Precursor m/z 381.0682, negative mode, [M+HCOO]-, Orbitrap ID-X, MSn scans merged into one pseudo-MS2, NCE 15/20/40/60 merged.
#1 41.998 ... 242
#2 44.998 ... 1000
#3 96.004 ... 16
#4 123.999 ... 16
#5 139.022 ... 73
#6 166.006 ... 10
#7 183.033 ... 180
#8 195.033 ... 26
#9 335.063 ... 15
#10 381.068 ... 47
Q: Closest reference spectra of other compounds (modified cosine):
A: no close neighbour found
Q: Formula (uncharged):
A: C16H17ClN2O2S
Q: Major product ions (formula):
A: 183.033 C8H8ClN2O-, 139.022 C7H7OS-, 41.998 CNO-
Q: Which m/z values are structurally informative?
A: 41.998 = cyanate
Q: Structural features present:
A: ketone; urea; benzene ring; thiophene; aryl chloride
Q: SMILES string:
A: CC(=O)c1ccc(CCNC(=O)NCc2ccc(Cl)cc2)s1
